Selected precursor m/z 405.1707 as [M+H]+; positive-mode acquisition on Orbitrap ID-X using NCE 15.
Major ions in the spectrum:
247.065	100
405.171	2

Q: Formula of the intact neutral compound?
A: C18H24N6O3S
Q: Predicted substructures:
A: amide; carbamate; thioether; piperazine; pyrazole
Q: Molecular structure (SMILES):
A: CCOC(=O)N1CCN(C(=O)CSc2ccc(-n3nc(C)cc3C)nn2)CC1
